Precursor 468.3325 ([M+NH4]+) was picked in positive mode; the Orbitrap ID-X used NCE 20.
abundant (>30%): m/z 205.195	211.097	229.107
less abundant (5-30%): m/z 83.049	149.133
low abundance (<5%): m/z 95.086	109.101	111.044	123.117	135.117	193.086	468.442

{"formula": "C26H42O6", "smiles": "C=C1CCCC2(C)CCC(C(C)(C)OC3OC(C)C(O)C(O)C3OC(=O)C(C)=CC)CC12"}
